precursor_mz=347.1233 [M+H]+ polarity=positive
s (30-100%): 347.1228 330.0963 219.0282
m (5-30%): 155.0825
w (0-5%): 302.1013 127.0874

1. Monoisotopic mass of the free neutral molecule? 346.1151
2. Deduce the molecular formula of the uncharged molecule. C18H19FN2O2S
3. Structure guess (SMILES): Cc1cc(C(=O)N2CCCC(C(N)=O)C2)sc1-c1ccc(F)cc1
4. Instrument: Bruker timsTOF Pro 2
5. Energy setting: 20 eV
6. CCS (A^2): 184.1
